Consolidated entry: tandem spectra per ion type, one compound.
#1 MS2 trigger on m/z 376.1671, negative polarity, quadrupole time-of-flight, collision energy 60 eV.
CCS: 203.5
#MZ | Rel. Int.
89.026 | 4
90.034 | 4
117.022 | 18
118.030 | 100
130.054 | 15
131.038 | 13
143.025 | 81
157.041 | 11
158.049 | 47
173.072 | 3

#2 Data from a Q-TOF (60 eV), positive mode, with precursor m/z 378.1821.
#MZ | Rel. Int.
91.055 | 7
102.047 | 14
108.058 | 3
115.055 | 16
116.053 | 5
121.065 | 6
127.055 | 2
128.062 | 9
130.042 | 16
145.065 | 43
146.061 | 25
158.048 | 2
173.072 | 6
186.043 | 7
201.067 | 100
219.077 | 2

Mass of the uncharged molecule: 377.1744 from 376.1671 as [M-H]-, 377.1748 from 378.1821 as [M+H]+.
1. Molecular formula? C22H23N3O3
2. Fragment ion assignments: from the [M+H]+ precursor, 201.067 C11H9N2O2+; 146.061 C9H8NO+; 145.065 C10H9O+; 130.042 C7H4N3+; 115.055 C9H7+
3. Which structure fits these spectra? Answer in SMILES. COc1cccc(-c2cc(C(=O)NCC3CCOC3c3ccccc3)[nH]n2)c1
